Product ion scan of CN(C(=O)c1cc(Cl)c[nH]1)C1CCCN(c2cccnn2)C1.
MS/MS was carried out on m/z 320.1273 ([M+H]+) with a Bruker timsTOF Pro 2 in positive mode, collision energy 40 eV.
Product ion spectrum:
108.0560 (163, C5H6N3+), 120.0562 (31, C6H6N3+), 134.0716 (101, C7H8N3+), 162.1033 (999, C9H12N3+), 193.1452 (164, C10H17N4+)
